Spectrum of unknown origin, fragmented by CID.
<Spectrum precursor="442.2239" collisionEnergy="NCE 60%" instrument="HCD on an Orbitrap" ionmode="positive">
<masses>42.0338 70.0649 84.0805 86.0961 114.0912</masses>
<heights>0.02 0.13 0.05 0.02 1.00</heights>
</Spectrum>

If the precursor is [M+H]+, then M = 442.2239 - 1.0073 = 441.2166 Da.
Of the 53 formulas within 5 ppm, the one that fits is C26H27N5O2 (+0.3 ppm, RDBE 16).
Here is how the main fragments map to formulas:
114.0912 C6H12NO+, loss of C20H16N4O
84.0805 C5H10N+, loss of C21H18N4O2
70.0649 C4H8N+, loss of C22H20N4O2
Bond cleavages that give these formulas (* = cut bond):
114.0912 *CCN1CCOCC1
Likely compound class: Organoheterocyclic compounds > Quinolines and derivatives
All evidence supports C26H27N5O2 with the connectivity c1ccc(-c2nn3c(c2-c2ccnc4cc(OCCN5CCOCC5)ccc24)CCC3)nc1.
